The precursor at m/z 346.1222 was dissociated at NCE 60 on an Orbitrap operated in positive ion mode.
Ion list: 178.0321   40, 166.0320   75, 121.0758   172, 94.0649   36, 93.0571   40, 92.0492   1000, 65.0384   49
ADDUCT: [M+H]+
NEUTRAL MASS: 345.1147
PRECURSOR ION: C17H20N3O3S+
FORMULA: C17H19N3O3S
SMILES: COC(=O)c1c(NC(=O)CNCc2cccnc2)sc2c1CCC2
